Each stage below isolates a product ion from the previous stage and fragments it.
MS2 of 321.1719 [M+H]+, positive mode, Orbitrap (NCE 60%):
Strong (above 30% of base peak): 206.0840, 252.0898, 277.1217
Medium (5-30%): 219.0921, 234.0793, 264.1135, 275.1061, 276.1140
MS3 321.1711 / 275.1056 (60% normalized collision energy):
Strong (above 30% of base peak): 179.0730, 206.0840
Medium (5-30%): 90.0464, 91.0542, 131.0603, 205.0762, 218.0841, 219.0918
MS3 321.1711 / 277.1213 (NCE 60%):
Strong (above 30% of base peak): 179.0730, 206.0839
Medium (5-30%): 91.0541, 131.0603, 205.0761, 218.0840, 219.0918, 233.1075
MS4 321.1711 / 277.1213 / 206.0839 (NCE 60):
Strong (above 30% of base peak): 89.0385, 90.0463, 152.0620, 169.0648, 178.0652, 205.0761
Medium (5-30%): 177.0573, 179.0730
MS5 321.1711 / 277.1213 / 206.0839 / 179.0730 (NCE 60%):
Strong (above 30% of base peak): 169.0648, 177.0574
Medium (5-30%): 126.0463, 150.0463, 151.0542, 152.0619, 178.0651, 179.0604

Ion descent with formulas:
C19H21N4O+, minus C2H8N gives C17H13N3O+
C19H21N4O+, minus C2H6N gives C17H15N3O+, minus C3H5NO gives C14H10N2+, minus CHN gives C13H9N+
{"formula": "C19H20N4O", "class": "Benzimidazoles / Phenylbenzimidazoles", "smiles": "CN(C)Cc1ccc(-c2nc3cccc4c3n2CCNC4=O)cc1"}
